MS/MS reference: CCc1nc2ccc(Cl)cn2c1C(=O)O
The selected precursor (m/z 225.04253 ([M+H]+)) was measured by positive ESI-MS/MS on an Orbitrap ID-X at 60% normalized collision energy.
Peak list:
strong (>30%): 166.02873
medium (5-30%): 113.00221 130.00496 153.02092 165.02100 179.03665 181.05235
weak (<5%): 111.99445 131.05989 145.07553 225.04201
